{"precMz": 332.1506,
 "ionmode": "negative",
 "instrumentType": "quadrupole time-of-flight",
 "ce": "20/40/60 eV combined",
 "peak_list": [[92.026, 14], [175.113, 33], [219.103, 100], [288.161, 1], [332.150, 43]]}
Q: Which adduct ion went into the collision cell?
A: [M-H]-
Q: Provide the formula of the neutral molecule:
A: C18H23NO5
Q: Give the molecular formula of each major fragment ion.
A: 219.103 C13H15O3-, 175.113 C12H15O-, 92.026 C6H4O-
Q: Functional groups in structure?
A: carboxylic acid, amide, benzene ring, morpholine
Q: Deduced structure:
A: O=C(O)C1COCCN1C(=O)c1cccc(OC2CCCCC2)c1
